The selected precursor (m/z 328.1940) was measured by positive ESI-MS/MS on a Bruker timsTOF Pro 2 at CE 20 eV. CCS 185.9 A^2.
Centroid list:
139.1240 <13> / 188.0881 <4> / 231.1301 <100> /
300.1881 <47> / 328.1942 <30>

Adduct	[M+H]+
Candidate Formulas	C15H23F2N5O (-1.0 ppm), C18H22FN5 (+2.4 ppm), C15H28F3NOS (+7.2 ppm), C15H26FN5S (-7.9 ppm); 25 CHNOPSFCl formulas within 10 ppm
Formula	C18H22FN5
Fragments	231.1301 C14H16FN2+, 188.0881 C12H11FN+
Rdbe	10
Groups	tertiary amine; benzene ring; indole; piperidine; aryl fluoride
Smiles	c1(CN2CCC(c3c[nH]c4ccc(F)cc34)CC2)cnnn1CC
